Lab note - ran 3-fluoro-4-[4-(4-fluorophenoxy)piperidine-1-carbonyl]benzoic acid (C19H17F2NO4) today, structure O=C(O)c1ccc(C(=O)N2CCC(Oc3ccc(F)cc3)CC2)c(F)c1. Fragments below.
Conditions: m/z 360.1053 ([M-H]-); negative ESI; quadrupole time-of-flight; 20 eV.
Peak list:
316.1165(1.00) C18H16F2NO2-,
360.1058(0.56) C19H16F2NO4-,
111.0253(0.16) C6H4FO-,
296.1099(0.04)
